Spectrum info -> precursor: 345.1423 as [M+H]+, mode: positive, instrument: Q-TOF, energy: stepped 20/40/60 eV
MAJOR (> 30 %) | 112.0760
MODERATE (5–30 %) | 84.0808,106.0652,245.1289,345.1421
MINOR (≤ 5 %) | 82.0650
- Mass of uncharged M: 344.1348
- Which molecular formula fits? C16H19F3N2O3
- What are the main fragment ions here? 245.1289 C14H17N2O2+; 112.0760 C6H10NO+; 106.0652 C7H8N+; 84.0808 C5H10N+
- What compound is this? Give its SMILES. CN1C(=O)CCCC1C(=O)Nc1ccc(COCC(F)(F)F)cc1
- Structure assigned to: 1-methyl-6-oxo-N-{4-[(2,2,2-trifluoroethoxy)methyl]phenyl}piperidine-2-carboxamide
